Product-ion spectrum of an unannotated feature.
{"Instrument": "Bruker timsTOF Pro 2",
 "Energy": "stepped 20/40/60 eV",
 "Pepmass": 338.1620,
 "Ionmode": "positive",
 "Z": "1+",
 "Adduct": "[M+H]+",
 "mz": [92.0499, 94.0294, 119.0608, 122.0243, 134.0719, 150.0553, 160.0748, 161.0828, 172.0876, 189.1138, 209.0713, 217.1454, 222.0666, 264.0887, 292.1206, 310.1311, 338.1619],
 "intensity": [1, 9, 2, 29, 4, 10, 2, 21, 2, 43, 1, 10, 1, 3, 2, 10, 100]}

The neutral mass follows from [M+H]+ as 338.1620 - 1.0073 = 337.1547 Da.
Of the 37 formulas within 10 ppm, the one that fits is C18H19N5O2 (+2.5 ppm, RDBE 12).
My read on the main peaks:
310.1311 C16H16N5O2+, loss of ethylene (C2H4)
189.1138 C10H13N4+, loss of C8H7NO2
161.0828 C8H9N4+, loss of C10H11NO2
150.0553 C8H8NO2+, loss of C10H12N4
122.0243 C6H4NO2+, loss of C12H16N4
Substructures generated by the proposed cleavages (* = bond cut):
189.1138 *Nc1cccc(-c2nncn2CC)c1
161.0828 *Nc1cccc(-c2nncn2*)c1
150.0553 *C(=O)c1cccnc1OCC
122.0243 *Oc1ncccc1C(*)=O
Identified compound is 2-ethoxy-N-[3-(4-ethyl-4H-1,2,4-triazol-3-yl)phenyl]pyridine-3-carboxamide; C18H19N5O2; CCOc1ncccc1C(=O)Nc1cccc(-c2nncn2CC)c1
